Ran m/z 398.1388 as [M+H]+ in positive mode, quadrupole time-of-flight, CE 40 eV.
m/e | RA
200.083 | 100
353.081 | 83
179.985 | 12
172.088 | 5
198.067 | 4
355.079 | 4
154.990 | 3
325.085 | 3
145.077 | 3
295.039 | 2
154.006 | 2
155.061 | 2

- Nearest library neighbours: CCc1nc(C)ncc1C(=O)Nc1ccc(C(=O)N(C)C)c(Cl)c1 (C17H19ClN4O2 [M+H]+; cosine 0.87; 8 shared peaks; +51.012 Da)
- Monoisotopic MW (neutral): 397.1306
- Best-fit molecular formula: C20H20ClN5O2
- Formula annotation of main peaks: 353.081 C18H14ClN4O2+; 179.985 C8H3ClNO2+; 172.088 C10H10N3+
- how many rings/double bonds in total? 13
- Compound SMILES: CCc1c(C(=O)Nc2ccc(Cl)c(C(=O)N(C)C)c2)cnn1-c1ccccn1
